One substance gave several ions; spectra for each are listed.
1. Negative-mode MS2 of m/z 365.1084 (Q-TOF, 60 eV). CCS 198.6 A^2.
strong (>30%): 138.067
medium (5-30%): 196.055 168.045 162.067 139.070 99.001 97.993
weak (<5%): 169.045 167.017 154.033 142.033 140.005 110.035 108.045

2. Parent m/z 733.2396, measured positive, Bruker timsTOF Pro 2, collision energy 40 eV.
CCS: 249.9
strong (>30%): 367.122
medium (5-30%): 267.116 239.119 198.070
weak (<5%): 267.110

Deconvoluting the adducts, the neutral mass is 366.1157 from 365.1084 as [M-H]-, 366.1162 from 733.2396 as [2M+H]+.
formula: C19H18N4O2S
fragments: from the [M-H]- precursor, 196.055 C8H10N3OS-; 168.045 C11H6NO-; 140.005 C5H4N2OS-; 99.001 C3H3N2S-; 97.993 C3H2N2S-
smiles: O=C(Nc1nccs1)C1CCCN1C(=O)Cc1cnc2ccccc2c1
name: 1-[2-(quinolin-3-yl)acetyl]-N-(1,3-thiazol-2-yl)pyrrolidine-2-carboxamide
